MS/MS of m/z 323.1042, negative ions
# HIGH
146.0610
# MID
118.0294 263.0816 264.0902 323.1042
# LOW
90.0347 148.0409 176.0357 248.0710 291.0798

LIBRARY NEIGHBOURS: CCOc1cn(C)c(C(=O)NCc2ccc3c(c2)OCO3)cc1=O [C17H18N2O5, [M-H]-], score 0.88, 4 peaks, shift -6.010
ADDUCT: [M-H]-
CANDIDATE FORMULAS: C18H16N2O4 (+1.4 ppm), C10H21Cl2F3N4 (+6.0 ppm), C16H13FN6O (-6.2 ppm), C16H15F3N2O2 (+9.0 ppm); 61 CHNOPSFCl formulas within 10 ppm
FORMULA: C18H16N2O4
FRAGMENTS: 264.0902 C16H12N2O2-; 146.0610 C9H8NO-; 118.0294 C7H4NO-
NAME: methyl 3-(2-oxo-1,2,3,4-tetrahydroquinoline-6-amido)benzoate
SMILES: COC(=O)c1cccc(NC(=O)c2ccc3c(c2)CCC(=O)N3)c1
INSTRUMENT: Bruker timsTOF Pro 2
COLLISION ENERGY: 40 eV
CCS: 185.3
